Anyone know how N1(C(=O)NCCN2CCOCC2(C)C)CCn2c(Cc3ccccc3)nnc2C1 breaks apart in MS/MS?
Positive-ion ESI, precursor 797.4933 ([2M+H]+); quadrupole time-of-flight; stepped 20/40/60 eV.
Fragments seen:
mzs <- c(185.1290, 284.1503, 327.1923, 399.2504)
intensities <- c(2, 11, 2, 100)
